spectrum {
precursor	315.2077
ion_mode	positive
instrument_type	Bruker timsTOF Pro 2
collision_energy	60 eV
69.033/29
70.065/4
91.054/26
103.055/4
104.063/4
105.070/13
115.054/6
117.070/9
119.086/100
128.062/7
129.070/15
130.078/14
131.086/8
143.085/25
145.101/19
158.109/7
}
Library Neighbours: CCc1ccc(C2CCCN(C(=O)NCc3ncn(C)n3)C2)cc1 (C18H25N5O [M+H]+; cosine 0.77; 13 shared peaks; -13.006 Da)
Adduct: [M+H]+
Candidate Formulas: C14H29F3N2S (+0.2 ppm), C12H26N8S (+1.0 ppm), C19H26N2O2 (+3.2 ppm), C12H23FN8O (+8.1 ppm); 19 CHNOPSFCl formulas within 10 ppm
Formula: C19H26N2O2
Fragments: 145.101 C11H13+, 143.085 C11H11+, 119.086 C9H11+, 91.054 C7H7+, 69.033 C4H5O+
Smiles: c1cc(C)c(C)c(C2CCCCN2C(=O)CNC(=O)C2CC2)c1
Name: N-{2-[2-(2,3-dimethylphenyl)piperidin-1-yl]-2-oxoethyl}cyclopropanecarboxamide
